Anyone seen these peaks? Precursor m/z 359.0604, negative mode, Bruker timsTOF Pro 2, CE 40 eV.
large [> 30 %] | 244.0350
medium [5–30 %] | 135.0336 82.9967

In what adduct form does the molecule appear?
[M-H]-
Mass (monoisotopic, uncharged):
360.0692
State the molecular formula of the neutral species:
C16H13FN4O3S
Interpreted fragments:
244.0350 C12H7FN3S-
Structure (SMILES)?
O=C(O)CCNC(=O)c1nc(-c2cccs2)n(-c2ccc(F)cc2)n1
